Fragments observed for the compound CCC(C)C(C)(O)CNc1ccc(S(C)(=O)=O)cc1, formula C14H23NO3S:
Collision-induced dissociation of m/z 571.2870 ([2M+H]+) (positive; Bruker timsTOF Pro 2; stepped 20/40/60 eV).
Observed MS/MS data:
strong (>30%): 268.1363 [C14H22NO2S+] 184.0429 [C8H10NO2S+] 286.1459 [C14H24NO3S+]
medium (5-30%): 212.0751 [C10H14NO2S+] 212.0716
weak (<5%): 133.0896 [C9H11N+] 185.0503 [C8H11NO2S+]
CCS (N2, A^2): 241.2
